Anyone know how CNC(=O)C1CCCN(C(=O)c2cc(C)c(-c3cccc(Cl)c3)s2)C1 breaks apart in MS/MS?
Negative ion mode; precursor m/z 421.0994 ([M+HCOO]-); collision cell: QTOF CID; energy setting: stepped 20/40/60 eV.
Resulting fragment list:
(128.0725 9) (207.0034 100)[C11H8ClS-] (375.0927 74)[C19H20ClN2O2S-]
CCS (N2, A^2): 203.5
